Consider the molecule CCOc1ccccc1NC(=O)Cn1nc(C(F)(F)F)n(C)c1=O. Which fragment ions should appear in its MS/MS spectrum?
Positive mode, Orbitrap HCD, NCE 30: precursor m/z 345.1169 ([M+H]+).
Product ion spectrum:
BIG PEAKS, over 30%: [180.0381 [C5H5F3N3O+] / 299.0754 [C12H10F3N4O2+]]
MID-SIZE PEAKS, 5 to 30%: [132.0444 [C8H6NO+] / 138.0914 [C8H12NO+] / 160.0758 [C10H10NO+] / 198.0486 / 327.1064 [C14H14F3N4O2+]]
SMALL PEAKS, up to 5%: [150.0914 [C9H12NO+] / 173.0350]
